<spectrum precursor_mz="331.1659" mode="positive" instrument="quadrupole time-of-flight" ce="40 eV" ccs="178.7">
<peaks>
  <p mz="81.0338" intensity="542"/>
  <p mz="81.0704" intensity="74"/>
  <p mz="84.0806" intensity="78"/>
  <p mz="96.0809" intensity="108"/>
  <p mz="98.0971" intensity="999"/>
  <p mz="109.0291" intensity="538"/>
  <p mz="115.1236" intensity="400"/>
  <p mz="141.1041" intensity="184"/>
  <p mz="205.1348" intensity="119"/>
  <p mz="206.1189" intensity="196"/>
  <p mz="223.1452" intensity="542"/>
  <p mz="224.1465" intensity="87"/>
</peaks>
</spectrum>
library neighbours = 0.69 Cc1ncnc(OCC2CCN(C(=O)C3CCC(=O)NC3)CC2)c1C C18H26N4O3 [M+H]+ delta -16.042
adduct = [M+H]+
formula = C18H22N2O4
fragments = 223.1452 C12H19N2O2+; 115.1236 C6H15N2+; 109.0291 C6H5O2+; 98.0971 C6H12N+; 81.0338 C5H5O+
groups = amide; piperidine; furan
smiles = O=C(Cc1ccoc1)NCC1CCCN(C(=O)Cc2ccoc2)C1
name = 2-(furan-3-yl)-N-{[(3S)-1-[2-(furan-3-yl)acetyl]piperidin-3-yl]methyl}acetamide
